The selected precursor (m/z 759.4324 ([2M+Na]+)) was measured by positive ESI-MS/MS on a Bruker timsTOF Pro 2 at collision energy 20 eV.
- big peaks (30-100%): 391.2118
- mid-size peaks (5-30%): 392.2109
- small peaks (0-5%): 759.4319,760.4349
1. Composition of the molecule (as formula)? C21H28N4O2
